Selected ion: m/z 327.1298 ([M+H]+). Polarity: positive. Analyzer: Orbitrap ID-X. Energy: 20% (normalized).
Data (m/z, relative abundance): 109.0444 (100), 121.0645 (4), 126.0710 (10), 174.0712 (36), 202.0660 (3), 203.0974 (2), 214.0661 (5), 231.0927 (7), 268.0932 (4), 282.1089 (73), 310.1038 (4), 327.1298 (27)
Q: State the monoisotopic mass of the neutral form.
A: 326.1231
Q: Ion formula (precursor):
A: C19H17F2N2O+
Q: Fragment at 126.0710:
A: C7H9FN+
Q: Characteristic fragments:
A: 109.0444 = fluorobenzyl
Q: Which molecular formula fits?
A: C19H16F2N2O
Q: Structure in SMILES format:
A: O=C(Cc1cccn1-c1ccc(F)cc1)NCc1ccc(F)cc1
Q: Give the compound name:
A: 2-[1-(4-FLUOROPHENYL)-1H-PYRROL-2-YL]-N-[(4-FLUOROPHENYL)METHYL]ACETAMIDE
